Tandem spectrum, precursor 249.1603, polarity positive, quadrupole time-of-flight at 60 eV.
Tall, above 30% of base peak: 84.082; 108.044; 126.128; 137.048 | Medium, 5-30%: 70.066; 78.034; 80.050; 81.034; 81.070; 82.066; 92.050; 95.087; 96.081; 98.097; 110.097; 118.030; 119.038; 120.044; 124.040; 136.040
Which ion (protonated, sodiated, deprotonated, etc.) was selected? [M+H]+
Candidate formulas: C14H20N2O2 (+2.2 ppm), C11H21FN2O3 (-2.4 ppm), C12H25O3P (-4.5 ppm); 7 CHNOPSFCl formulas within 10 ppm
What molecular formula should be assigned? C14H20N2O2
Give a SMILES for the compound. CC1CCCCN(Cc2ccc(C(=O)O)cn2)C1
